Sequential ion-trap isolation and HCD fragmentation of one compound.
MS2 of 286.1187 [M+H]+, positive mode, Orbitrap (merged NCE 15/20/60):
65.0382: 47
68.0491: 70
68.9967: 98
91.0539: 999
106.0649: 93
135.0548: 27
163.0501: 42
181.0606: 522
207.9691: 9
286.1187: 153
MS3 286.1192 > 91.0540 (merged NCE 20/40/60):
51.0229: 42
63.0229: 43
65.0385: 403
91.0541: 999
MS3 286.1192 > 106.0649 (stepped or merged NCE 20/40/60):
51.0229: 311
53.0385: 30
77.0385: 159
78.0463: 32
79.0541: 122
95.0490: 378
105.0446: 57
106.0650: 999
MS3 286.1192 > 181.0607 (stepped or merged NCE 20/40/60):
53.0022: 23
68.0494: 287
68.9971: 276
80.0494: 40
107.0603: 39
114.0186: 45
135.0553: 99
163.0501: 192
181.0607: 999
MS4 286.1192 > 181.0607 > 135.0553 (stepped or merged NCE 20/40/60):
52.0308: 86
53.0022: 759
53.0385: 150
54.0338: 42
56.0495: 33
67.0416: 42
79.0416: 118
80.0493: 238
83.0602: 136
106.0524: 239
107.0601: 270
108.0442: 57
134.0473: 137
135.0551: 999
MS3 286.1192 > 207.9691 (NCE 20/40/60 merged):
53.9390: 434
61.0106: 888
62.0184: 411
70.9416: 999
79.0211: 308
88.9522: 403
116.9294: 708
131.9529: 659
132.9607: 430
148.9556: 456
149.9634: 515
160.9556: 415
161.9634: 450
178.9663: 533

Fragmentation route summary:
C15H16N3O3+ -(C8H9N3O3)-> C7H7+
C15H16N3O3+ -(C8H8N2O3)-> C7H8N+
Predicted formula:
C15H15N3O3
Annotated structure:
C1CC1c1ncc(C(=O)NOCc2ccccc2)c(=O)[nH]1
Identity:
N-(benzyloxy)-2-cyclopropyl-6-oxo-1,6-dihydropyrimidine-5-carboxamide
